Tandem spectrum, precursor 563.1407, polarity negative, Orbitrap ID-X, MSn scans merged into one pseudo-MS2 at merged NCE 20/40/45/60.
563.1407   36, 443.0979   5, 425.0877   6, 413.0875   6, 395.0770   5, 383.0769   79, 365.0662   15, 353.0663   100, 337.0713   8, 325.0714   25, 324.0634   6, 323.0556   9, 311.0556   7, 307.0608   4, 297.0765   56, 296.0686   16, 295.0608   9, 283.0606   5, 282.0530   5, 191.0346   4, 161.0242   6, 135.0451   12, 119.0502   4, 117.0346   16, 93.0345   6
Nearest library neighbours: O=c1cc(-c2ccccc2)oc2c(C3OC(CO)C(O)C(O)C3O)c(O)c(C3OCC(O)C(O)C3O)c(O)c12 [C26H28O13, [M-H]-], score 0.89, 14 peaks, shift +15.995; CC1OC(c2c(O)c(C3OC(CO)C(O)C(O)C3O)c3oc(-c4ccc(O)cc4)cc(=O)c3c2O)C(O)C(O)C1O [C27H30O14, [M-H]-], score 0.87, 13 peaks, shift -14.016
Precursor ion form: [M-H]-
What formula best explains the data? C26H28O14
Annotate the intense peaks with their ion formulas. 383.0769 C20H15O8-, 353.0663 C19H13O7-, 325.0714 C18H13O6-, 297.0765 C17H13O5-, 296.0686 C17H12O5-
Biosynthetic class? Shikimates and Phenylpropanoids / Flavonoids
Propose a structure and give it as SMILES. O=c1cc(-c2ccc(O)cc2)oc2c(C3OC(CO)C(O)C(O)C3O)c(O)c(C3OCC(O)C(O)C3O)c(O)c12
Known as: Vicenin-1
Known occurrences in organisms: Passiflora incarnata, Vicia faba and 38 more
